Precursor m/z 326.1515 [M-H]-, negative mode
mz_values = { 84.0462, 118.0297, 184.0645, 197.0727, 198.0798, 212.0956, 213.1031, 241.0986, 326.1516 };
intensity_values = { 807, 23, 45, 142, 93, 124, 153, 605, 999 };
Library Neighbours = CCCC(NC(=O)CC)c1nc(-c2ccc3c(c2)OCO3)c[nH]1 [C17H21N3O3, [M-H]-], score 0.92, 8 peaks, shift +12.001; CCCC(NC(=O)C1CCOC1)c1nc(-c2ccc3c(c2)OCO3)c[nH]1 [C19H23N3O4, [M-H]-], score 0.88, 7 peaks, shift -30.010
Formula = C18H21N3O3
Smiles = CCCC(NC(=O)C1CC1)c1nc(-c2ccc3c(c2)OCO3)c[nH]1
Name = N-{1-[4-(1,3-dioxaindan-5-yl)-1H-imidazol-2-yl]butyl}cyclopropanecarboxamide
Instrument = Bruker timsTOF Pro 2
Collision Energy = stepped 20/40/60 eV
Ccs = 188.0
